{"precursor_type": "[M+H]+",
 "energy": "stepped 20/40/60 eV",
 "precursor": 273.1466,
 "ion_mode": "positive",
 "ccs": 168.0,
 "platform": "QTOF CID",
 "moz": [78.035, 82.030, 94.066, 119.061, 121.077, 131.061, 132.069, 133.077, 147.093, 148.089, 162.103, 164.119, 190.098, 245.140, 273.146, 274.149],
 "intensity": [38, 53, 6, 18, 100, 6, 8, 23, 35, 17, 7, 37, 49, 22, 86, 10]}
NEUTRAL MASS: 272.1386
PRECURSOR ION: C13H17N6O+
FORMULA: C13H16N6O
SMILES: Cn1nncc1C(=O)N1CCN(c2ccccn2)CC1
